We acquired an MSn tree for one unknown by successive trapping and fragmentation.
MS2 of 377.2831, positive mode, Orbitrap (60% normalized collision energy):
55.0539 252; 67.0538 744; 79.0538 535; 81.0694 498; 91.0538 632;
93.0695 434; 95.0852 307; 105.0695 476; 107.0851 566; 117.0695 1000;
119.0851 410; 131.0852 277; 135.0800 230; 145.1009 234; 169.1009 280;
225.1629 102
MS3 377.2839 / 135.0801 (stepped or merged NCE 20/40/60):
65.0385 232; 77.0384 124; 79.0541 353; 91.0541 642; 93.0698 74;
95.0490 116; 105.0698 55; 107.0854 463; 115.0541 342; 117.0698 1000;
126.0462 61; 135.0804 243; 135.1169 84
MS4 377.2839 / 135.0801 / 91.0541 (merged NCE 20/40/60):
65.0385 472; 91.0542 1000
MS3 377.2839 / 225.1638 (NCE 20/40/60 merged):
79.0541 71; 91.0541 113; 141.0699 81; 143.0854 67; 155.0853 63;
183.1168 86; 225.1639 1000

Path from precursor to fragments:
C27H37O+, minus C18H26 gives C9H11O+, minus C2H4O gives C7H7+
C27H37O+, minus C10H16O gives C17H21+
What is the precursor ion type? [M+H-2H2O]+. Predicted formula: C27H40O3. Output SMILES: CC(C=CC(O)C1CC1)C1CCC2C1(C)CCCC21C2CC3=C(CC(O)CC3O)C21. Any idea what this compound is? suprasterol of calcipotriol.
